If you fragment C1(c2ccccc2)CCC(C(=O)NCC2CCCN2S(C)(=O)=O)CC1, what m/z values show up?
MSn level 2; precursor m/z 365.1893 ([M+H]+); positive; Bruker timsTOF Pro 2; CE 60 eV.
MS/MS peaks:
[81.071, 5] (C6H9+)
[84.082, 12] (C5H10N+)
[91.055, 100] (C7H7+)
[115.055, 3] (C9H7+)
[117.071, 8] (C9H9+)
[162.059, 5] (C6H12NO2S+)
